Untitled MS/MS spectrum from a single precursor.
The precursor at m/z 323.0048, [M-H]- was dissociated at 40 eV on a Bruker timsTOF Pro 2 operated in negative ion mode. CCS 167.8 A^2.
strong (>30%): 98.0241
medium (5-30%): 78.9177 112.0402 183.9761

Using [M-H]-, the arithmetic 323.0048 + 1.0073 gives 324.0121 Da for M.
Elemental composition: C13H13BrN2O3, +3.5 ppm, RDBE 8.
Proposed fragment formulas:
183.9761 C7H7BrN-, loss of C6H5NO3
112.0402 C5H6NO2-, loss of C8H6BrNO
98.0241 C4H4NO2-, loss of C9H8BrNO
78.9177 Br-, loss of C13H12N2O3; bromide
Answer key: N-(4-bromo-3-methylphenyl)-2-(2,5-dioxopyrrolidin-1-yl)acetamide (C13H13BrN2O3); SMILES Cc1cc(NC(=O)CN2C(=O)CCC2=O)ccc1Br
